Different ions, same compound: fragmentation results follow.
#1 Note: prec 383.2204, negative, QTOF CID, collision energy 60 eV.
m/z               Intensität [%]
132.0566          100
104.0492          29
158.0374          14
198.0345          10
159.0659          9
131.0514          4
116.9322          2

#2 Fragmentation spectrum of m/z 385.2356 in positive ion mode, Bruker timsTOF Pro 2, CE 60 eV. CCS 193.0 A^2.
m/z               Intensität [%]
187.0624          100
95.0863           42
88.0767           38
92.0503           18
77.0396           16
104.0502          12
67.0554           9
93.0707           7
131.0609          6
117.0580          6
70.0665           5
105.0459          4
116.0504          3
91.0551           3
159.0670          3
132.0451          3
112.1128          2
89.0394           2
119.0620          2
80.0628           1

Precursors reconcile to 384.2277 from 383.2204 as [M-H]-, 384.2283 from 385.2356 as [M+H]+.
1. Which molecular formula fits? C20H28N6O2
2. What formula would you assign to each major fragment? from the [M-H]- precursor, 159.0659 C8H7N4-
3. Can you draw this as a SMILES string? c1cccc(-n2ncc(NC(=O)NCC3(N4CCOCC4)CCCCC3)n2)c1
